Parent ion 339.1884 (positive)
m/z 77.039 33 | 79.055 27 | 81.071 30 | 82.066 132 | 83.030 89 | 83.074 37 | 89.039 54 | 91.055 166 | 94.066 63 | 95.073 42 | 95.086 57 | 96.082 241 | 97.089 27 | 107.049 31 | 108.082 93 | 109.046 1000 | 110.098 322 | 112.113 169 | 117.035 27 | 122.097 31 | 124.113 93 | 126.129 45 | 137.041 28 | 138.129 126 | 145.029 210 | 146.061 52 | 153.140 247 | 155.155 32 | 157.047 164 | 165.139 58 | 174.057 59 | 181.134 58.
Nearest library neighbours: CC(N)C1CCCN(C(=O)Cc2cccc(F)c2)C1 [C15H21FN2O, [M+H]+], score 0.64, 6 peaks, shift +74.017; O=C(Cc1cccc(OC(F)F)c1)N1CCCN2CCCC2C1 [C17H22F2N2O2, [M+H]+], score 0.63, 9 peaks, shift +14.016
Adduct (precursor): [M+H]+
Possible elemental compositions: C18H24F2N2O2 (+1.6 ppm), C8H22F4N8O2 (+2.8 ppm), C15H31ClN2O2S (+4.9 ppm); 35 CHNOPSFCl formulas within 10 ppm
MolecularFormula: C18H24F2N2O2
Which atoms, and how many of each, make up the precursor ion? C18H25F2N2O2+
DBE: 7
Canonical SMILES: CN1CCC2(CC1)CCN(C(=O)Cc1ccccc1OC(F)F)C2
Which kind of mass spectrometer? Bruker timsTOF Pro 2
Energy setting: 60 eV
CCS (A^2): 178.4
